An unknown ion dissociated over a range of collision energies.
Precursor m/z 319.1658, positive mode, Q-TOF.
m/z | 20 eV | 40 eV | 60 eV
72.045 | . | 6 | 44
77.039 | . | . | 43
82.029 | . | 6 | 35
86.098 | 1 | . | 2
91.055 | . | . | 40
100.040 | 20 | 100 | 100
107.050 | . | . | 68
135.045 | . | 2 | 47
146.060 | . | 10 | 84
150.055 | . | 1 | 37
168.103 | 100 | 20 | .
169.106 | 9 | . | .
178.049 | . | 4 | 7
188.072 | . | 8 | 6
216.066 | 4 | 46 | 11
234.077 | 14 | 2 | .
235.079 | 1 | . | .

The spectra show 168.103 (C9H14NO2+) as the strongest signal at low energy, with 100.040 (C4H6NO2+) taking its place at high energy.
Precursor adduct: [M+H]+. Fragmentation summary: 234.077 C12H12NO4+, 216.066 C12H10NO3+, 168.103 C9H14NO2+, 150.055 C8H8NO2+, 146.060 C9H8NO+, 135.045 C8H7O2+, 107.050 C7H7O+, 100.040 C4H6NO2+. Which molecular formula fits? C17H22N2O4. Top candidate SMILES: Cc1ccc(C(=O)O)cc1NC(=O)CCC(=O)NC1CCCC1.
